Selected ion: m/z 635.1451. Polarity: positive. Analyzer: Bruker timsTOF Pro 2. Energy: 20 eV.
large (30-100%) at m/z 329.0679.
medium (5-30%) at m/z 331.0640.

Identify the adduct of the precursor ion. [2M+Na]+. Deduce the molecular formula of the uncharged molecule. C15H15ClN2O3. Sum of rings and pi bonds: 9.
